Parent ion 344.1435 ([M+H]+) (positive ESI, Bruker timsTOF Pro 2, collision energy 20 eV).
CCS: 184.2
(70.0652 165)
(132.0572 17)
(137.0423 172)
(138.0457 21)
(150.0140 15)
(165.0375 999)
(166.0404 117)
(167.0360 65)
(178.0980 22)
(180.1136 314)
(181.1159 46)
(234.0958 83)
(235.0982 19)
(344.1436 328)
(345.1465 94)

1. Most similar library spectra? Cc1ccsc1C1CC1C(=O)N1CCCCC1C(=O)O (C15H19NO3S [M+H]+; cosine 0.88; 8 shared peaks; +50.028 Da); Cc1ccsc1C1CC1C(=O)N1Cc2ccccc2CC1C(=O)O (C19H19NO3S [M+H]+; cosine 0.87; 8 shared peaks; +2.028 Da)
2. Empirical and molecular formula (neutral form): C18H21N3O2S
3. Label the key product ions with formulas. 234.0958 C13H16NOS+, 180.1136 C9H14N3O+, 165.0375 C9H9OS+, 137.0423 C8H9S+, 70.0652 C4H8N+
4. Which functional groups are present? amide; pyrrolidine; thiophene
5. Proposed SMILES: Cc1ccc(C2CC2C(=O)N2CCCC2c2noc(C3CC3)n2)s1
6. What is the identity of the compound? 5-cyclopropyl-3-{1-[2-(5-methylthiophen-2-yl)cyclopropanecarbonyl]pyrrolidin-2-yl}-1,2,4-oxadiazole
